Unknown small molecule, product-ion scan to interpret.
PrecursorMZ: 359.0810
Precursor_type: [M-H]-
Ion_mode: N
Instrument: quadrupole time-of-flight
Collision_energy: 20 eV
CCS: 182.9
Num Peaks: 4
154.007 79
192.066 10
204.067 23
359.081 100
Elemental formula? C18H17ClN2O4
Structure, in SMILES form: O=C(CCNC(=O)c1ccc(Cl)cc1)NCc1ccc2c(c1)OCO2
